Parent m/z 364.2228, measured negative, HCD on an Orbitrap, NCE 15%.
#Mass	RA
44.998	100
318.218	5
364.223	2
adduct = [M+HCOO]-
neutral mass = 319.2260
candidate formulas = C11H26FN9O (+0.5 ppm), C13H30ClN7 (-1.6 ppm), C18H29N3O2 (-4.3 ppm); 5 CHNOPSFCl formulas within 5 ppm
formula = C18H29N3O2
fragments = 318.218 C18H28N3O2-
neutral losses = CH2O2 (formic acid from the adduct) to 318.218
smiles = CCCCOc1ccc(NC(=O)NCC2CCN(C)CC2)cc1
